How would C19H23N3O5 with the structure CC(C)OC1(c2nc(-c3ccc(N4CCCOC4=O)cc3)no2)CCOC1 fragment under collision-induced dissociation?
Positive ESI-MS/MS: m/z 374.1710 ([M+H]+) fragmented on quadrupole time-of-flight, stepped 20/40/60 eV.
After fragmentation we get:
mz,intensity,formula
374.173,100,C19H24N3O5+
146.072,21,C8H8N3+
302.151,18,C16H20N3O3+
131.061,14,
260.104,10,C13H14N3O3+
87.045,7,C4H7O2+
144.057,6,C8H6N3+
172.051,6,C9H6N3O+
218.093,4,C11H12N3O2+
147.062,4,
227.082,3,C13H11N2O2+
104.050,3,C7H6N+
Ion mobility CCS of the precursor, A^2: 201.7
